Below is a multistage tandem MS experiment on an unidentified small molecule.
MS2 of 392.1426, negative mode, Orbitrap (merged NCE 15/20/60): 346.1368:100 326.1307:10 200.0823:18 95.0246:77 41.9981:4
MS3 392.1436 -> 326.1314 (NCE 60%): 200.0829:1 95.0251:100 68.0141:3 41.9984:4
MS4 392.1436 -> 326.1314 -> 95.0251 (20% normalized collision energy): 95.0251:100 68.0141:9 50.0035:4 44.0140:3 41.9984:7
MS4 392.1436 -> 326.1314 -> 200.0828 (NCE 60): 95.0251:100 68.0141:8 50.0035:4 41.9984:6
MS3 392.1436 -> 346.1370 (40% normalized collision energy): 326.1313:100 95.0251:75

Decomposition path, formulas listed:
C19H20F2N3O4- -(CH3FO2)-> C18H17FN3O2- -(C14H14FNO)-> C4H3N2O-
C19H20F2N3O4- -(CH3FO2)-> C18H17FN3O2- -(C7H7FO)-> C11H10N3O-
C19H20F2N3O4- -(CH2O2)-> C18H18F2N3O2-
Adduct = [M+HCOO]-
Formula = C18H19F2N3O2
Smiles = O=C(Nc1cccc(Cn2cccnc2=O)c1)C1CCCC(F)(F)C1
